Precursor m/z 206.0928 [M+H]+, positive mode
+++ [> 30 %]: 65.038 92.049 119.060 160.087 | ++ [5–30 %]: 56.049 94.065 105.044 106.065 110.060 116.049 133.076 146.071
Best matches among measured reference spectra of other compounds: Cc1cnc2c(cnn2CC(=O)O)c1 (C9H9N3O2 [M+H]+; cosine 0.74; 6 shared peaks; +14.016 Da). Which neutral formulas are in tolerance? C10H11N3O2 (+1.9 ppm), C7H12FN3O3 (-3.6 ppm). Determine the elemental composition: C10H11N3O2. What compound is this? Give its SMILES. Cc1nc2c(cc1C(=O)O)c(C)nn2C. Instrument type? Orbitrap ID-X. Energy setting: 60% (normalized).
